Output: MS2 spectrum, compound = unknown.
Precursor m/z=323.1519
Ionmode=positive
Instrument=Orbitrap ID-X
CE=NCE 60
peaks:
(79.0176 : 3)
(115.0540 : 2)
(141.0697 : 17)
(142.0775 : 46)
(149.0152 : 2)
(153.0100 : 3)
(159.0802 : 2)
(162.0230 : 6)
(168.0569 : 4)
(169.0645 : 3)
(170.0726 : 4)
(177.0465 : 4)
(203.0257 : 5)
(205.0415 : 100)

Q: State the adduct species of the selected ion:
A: [M+H]+
Q: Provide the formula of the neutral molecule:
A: C17H23ClN2O2
Q: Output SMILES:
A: o1c(CNCCNCC(C)O)ccc1-c1cccc(Cl)c1C
